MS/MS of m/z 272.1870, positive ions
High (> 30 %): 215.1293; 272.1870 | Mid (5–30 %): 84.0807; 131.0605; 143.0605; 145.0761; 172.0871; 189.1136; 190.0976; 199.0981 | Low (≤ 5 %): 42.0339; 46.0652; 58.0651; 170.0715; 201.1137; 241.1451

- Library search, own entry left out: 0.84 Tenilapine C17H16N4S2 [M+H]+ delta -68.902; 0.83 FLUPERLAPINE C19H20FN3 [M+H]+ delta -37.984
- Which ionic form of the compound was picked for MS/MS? [M+H]+
- What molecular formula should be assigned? C15H21N5
- Give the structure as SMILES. CN1CCN(c2nc(N(C)C)c3ccccc3n2)CC1
- Instrument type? Orbitrap ID-X
- Which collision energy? stepped or merged NCE 20/45/60
